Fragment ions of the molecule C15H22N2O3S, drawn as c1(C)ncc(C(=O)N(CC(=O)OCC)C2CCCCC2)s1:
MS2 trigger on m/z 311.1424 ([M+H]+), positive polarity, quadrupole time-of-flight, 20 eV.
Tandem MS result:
[311.1433,100] = C15H23N2O3S+|[183.0229,35]|[126.0015,31] = C5H4NOS+|[229.0653,24] = C9H13N2O3S+|[155.0284,15] = C6H7N2OS+|[265.1012,6] = C13H17N2O2S+|[237.1056,4] = C12H17N2OS+|[98.0060,3] = C4H4NS+|[283.1120,2] = C13H19N2O3S+|[100.0221,2] = C4H6NS+
Ion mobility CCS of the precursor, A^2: 177.3
